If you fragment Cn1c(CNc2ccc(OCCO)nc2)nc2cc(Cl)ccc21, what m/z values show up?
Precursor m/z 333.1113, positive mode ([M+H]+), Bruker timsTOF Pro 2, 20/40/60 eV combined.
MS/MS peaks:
179.0375 (100, C9H8ClN2+), 123.0558 (31, C6H7N2O+), 333.1122 (22, C16H18ClN4O2+), 167.0374 (22, C8H8ClN2+), 105.0453 (12, C6H5N2+), 126.0110 (5), 289.0858 (4, C14H14ClN4O+), 223.0645 (4), 144.0684 (3, C9H8N2+), 167.0822 (3, C8H11N2O2+), 78.0345 (3, C5H4N+)
